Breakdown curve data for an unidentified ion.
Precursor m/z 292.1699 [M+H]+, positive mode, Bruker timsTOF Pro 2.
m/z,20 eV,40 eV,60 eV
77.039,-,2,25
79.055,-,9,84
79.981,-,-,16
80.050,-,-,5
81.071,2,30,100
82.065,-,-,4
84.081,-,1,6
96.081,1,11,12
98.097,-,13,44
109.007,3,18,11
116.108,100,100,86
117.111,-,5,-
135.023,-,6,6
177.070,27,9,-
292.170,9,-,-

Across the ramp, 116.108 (C6H14NO+) is the base peak at the low end and 81.071 (C6H9+) at the high end.
{"formula": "C12H25N3O3S", "smiles": "CC1CN(S(=O)(=O)NC2CCCC2CN)C(C)CO1"}
